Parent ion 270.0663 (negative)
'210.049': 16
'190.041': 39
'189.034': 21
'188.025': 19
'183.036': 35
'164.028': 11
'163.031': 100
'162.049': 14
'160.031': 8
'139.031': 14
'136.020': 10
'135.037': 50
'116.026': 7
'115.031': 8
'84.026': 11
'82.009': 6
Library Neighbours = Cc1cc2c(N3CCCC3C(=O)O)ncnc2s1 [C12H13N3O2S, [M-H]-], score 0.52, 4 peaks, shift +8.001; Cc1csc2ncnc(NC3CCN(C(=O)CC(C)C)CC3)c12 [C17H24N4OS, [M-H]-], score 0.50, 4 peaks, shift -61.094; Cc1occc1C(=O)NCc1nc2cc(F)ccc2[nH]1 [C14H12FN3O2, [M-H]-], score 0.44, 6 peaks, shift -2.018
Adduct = [M-H]-
Formula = C12H9F4N3
Precursor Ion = C12H8F4N3-
Fragments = 210.049 C12H5FN3-, 183.036 C11H4FN2-, 163.031 C11H3N2-
Smiles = Fc1ccc2ncnc(NC3CC3C(F)(F)F)c2c1
Instrument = Bruker timsTOF Pro 2
Collision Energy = 60 eV
Ccs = 161.8
